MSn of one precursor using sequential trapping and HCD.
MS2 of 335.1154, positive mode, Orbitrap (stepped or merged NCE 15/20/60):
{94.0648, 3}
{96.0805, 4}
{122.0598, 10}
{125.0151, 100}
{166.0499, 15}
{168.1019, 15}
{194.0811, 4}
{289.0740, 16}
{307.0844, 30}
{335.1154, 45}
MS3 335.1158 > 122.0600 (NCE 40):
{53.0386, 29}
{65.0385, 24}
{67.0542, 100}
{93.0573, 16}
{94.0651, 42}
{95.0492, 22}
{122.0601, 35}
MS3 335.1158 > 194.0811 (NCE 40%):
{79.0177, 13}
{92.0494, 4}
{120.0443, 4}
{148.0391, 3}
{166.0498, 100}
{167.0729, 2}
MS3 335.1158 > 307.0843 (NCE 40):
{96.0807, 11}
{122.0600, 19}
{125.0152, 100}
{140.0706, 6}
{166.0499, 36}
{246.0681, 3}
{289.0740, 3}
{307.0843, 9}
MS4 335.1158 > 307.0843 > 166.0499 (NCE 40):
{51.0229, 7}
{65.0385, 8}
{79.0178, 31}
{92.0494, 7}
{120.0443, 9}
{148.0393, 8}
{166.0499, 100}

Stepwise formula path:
C17H20ClN2O3+ -(C10H12ClNO2)-> C7H8NO+
C17H20ClN2O3+ -(C7H8ClN)-> C10H12NO3+
C17H20ClN2O3+ -(C2H4)-> C15H16ClN2O3+ -(C7H8ClN)-> C8H8NO3+
adduct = [M+H]+
formula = C17H19ClN2O3
smiles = CCOC(=O)c1[nH]c(C)c(C(=O)NCc2cccc(Cl)c2)c1C
